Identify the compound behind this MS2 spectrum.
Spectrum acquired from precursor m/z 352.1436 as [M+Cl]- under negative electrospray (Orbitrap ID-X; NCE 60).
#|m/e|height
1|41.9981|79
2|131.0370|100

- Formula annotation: C17H23N3O3
- Identify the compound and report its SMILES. Cc1noc(-c2ccccc2)c1NC(=O)NC(C)(C)C(C)(C)O
- What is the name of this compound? 3-(3-hydroxy-2,3-dimethylbutan-2-yl)-1-(3-methyl-5-phenyl-1,2-oxazol-4-yl)urea
